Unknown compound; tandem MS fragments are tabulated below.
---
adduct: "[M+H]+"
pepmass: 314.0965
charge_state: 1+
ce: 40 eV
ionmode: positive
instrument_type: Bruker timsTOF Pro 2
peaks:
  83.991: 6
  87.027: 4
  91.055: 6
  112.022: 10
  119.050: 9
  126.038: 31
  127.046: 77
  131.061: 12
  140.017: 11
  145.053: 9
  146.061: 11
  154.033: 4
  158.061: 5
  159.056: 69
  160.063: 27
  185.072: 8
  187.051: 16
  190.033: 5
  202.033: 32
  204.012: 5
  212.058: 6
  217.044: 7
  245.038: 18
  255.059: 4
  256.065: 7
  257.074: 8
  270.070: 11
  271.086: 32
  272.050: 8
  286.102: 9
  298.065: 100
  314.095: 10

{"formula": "C16H15N3O2S", "smiles": "C1Cc2cc(-c3noc(-c4cnc(C(C)C)s4)n3)ccc2O1"}
